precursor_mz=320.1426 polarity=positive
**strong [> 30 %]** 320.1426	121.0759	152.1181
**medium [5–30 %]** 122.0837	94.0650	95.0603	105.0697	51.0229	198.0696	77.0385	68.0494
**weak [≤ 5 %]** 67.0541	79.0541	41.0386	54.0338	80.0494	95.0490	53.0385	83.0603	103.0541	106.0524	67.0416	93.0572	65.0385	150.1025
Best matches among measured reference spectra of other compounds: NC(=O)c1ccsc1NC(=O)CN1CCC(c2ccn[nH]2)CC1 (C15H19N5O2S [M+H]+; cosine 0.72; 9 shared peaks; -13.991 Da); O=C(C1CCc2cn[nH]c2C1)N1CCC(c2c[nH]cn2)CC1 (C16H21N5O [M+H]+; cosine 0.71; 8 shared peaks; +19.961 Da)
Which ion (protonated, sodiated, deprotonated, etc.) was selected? [M+H]+
Best-fit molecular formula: C16H21N3O2S
Fragment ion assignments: 198.0696 C8H12N3OS+; 152.1181 C8H14N3+; 122.0837 C7H10N2+; 121.0759 C7H9N2+; 105.0697 C8H9+; 95.0603 C5H7N2+; 94.0650 C6H8N+; 51.0229 C4H3+
Deduced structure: n1cc(C)cn1CC1CN(S(=O)(=O)CCc2ccccc2)C1
Name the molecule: 4-methyl-1-{[1-(2-phenylethanesulfonyl)azetidin-3-yl]methyl}-1H-pyrazole
Instrument: Orbitrap ID-X, MSn scans merged into one pseudo-MS2
Collision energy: stepped or merged NCE 20/40/45/60
